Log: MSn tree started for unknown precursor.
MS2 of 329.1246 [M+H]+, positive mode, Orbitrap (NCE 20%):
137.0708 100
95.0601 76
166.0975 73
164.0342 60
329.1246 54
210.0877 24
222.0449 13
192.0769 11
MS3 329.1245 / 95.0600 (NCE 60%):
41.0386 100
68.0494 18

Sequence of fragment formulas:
C16H17N4O4+, minus C11H10N2O4 gives C5H7N2+
formula: C16H16N4O4
smiles: c12ccc(NC(=O)N3CC(c4nc(C5CC5)no4)C3)cc1OCO2
